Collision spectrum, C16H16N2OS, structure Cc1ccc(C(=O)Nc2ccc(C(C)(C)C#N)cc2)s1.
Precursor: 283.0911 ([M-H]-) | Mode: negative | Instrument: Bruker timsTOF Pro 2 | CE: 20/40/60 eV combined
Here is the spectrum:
256.080:100[C15H14NOS-] 283.092:66[C16H15N2OS-] 97.012:40[C5H5S-] 158.062:2[C10H8NO-]
Ion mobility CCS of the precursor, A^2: 175.7
